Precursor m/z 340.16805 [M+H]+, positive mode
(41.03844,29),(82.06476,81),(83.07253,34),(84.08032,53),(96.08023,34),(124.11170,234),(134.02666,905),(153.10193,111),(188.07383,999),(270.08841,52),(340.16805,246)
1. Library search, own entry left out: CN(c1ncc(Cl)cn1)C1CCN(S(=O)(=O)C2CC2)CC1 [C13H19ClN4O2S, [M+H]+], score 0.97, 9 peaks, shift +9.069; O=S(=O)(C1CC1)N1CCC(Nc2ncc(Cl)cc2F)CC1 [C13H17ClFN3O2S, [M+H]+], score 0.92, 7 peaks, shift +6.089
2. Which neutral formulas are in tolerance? C9H22FN9O2S (+1.9 ppm), C17H26NO4P (+2.4 ppm), C16H25N3O3S (-2.6 ppm), C9H25N9OS2 (-4.6 ppm); 22 CHNOPSFCl formulas within 5 ppm
3. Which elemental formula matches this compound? C16H25N3O3S
4. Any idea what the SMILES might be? C1C(COc2ccc(C(C)(C)C)nn2)CCN1S(=O)(=O)C1CC1
5. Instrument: Orbitrap ID-X
6. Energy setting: NCE 30%
